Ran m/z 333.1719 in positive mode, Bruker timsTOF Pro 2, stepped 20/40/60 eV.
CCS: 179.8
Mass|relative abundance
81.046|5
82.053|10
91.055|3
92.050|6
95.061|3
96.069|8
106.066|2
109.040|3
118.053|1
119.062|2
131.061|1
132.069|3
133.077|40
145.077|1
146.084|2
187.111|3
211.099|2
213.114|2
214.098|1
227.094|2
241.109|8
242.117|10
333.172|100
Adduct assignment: [M+H]+
Q: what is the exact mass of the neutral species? 332.1637
Possible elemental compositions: C20H20N4O (+2.7 ppm), C19H25ClN2O (-2.8 ppm), C16H28O5S (-3.4 ppm), C11H26ClFN4O4 (+5.9 ppm), C15H20F4N4 (+6.7 ppm); 42 CHNOPSFCl formulas within 10 ppm
Which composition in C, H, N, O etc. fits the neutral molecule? C20H20N4O
Major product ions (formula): 242.117 C13H14N4O+, 133.077 C8H9N2+, 82.053 C4H6N2+
How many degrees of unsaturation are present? 13
Translate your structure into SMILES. Cn1cncc1C(=O)N1CCN(Cc2ccccc2)c2ccccc21
